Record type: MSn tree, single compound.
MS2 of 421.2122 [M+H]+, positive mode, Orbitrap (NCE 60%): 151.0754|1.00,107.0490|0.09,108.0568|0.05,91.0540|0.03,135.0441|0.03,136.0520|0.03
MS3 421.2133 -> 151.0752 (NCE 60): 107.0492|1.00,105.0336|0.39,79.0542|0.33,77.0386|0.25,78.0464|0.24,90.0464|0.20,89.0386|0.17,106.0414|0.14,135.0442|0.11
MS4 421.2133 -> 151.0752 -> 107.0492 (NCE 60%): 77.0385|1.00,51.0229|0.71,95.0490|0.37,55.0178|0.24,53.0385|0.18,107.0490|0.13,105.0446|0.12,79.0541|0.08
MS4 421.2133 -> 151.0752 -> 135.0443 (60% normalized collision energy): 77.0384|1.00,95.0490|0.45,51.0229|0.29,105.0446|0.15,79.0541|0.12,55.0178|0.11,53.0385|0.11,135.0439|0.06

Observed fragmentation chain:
C25H29N2O4+ -(C16H18N2O2)-> C9H11O2+ -(C2H4O)-> C7H7O+
C25H29N2O4+ -(C16H18N2O2)-> C9H11O2+ -(CH4)-> C8H7O2+
1. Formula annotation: C25H28N2O4
2. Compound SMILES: COc1ccc(CN(C(=O)c2ccc(OCC(C)C)cc2)c2ccccn2)cc1OC
